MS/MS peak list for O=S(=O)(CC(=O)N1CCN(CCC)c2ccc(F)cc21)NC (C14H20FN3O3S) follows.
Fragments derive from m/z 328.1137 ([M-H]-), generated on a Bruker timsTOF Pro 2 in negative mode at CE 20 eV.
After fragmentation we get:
+++ over 30%: 133.9912 [C3H4NO3S-] 193.1146 [C11H14FN2-] | ++ 5 to 30%: 86.0251 328.1141 [C14H19FN3O3S-] | + up to 5%: 250.1358
CCS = 176.7
